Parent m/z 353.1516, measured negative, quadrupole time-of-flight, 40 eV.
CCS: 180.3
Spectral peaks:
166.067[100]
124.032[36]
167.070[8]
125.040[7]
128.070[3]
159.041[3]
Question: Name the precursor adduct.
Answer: [M+HCOO]-
Question: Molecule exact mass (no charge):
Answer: 308.1536
Question: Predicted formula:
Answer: C16H21FN2O3
Question: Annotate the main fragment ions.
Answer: 166.067 C9H9FNO-, 128.070 C6H10NO2-, 125.040 C7H6FO-
Question: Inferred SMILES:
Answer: CC1(C)COCC1NC(=O)N1CCOc2cc(F)ccc2C1
